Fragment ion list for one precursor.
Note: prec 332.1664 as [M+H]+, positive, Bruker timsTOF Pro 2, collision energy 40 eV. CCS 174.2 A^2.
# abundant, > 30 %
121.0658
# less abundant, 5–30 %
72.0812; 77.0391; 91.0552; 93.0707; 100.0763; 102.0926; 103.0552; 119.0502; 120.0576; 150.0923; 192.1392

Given [M+H]+, one obtains M = 332.1664 - 1.0073 = 331.1591 Da.
Accurate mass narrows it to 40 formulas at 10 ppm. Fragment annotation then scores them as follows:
C19H22FNO3 +2.3 ppm, 100%
C11H21N7O5 -3.9 ppm, 100%
C22H21NO2 +5.7 ppm, 100%
Coverage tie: C19H22FNO3 and C11H21N7O5. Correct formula C19H22FNO3, mass error +2.3 ppm, RDBE 9.
Explaining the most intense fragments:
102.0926 C5H12NO+, loss of C14H11FO2
100.0763 C5H10NO+, loss of C14H13FO2
77.0391 C6H5+, loss of C13H18FNO3; phenyl
72.0812 C4H10N+, loss of C15H13FO3
Which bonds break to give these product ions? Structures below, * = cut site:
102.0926 *N(C)C(=O)C(*)(C)C
100.0763 *N(C)C(=O)C(*)(C)C
Taken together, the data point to CN(CCc1ccccc1O)C(=O)C(C)(C)Oc1ccc(F)cc1 (C19H22FNO3).
